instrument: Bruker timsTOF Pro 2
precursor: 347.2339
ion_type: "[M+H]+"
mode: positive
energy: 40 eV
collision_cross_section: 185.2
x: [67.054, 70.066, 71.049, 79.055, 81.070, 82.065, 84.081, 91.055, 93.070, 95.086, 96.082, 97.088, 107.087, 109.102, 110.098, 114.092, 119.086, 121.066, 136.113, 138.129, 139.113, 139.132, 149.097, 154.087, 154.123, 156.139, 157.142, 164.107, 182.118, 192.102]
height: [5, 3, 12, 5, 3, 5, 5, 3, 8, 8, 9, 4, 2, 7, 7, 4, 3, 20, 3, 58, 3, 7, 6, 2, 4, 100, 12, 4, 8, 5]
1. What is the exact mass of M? 346.2256
2. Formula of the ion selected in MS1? C20H31N2O3+
3. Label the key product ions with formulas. 156.139 C9H18NO+; 138.129 C9H16N+; 121.066 C8H9O+; 96.082 C6H10N+; 71.049 C4H7O+
4. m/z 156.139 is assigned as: C9H18NO+
5. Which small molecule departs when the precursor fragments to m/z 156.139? C11H13NO2
6. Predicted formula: C20H30N2O3
7. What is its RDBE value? 7
8. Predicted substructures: urea; benzene ring; piperidine
9. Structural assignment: CCOc1ccccc1CCNC(=O)N1CCC(C2CCCO2)CC1
